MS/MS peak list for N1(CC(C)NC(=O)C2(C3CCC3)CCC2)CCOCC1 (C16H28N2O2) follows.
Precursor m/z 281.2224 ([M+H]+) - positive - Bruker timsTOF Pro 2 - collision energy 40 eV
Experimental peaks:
166.124=100%(C10H16NO+) 112.077=74%(C6H10NO+)
194.155=73%(C12H20NO+) 138.092=51%(C8H12NO+)
95.087=24%(C7H11+) 128.108=20%(C7H14NO+)
109.102=17%(C8H13+) 91.056=13%(C7H7+)
